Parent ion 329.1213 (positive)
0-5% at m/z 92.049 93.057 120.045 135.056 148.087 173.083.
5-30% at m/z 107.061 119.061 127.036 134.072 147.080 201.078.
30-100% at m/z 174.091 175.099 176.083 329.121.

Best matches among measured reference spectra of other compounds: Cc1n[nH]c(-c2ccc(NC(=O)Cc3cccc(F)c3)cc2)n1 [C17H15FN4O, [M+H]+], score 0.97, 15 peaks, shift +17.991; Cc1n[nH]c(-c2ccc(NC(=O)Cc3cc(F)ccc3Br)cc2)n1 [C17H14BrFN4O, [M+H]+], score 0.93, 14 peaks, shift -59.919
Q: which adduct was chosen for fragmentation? [M+H]+
Formulas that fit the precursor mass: C12H26ClN2O2PS (-0.3 ppm), C9H16ClF3N8 (+0.5 ppm), C17H14F2N4O (+1.4 ppm), C13H19F3O6 (+2.0 ppm), C13H20ClF3N2O2 (-7.7 ppm); 63 CHNOPSFCl formulas within 10 ppm
Elemental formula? C17H14F2N4O
Assign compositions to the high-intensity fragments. 201.078 C10H9N4O+; 127.036 C7H5F2+; 120.045 C7H6NO+
Lost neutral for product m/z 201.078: C7H6F2
Which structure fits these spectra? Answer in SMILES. Cc1n[nH]c(-c2ccc(NC(=O)Cc3ccc(F)c(F)c3)cc2)n1
Instrument: Bruker timsTOF Pro 2
Collision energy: 40 eV
Collision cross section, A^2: 184.8
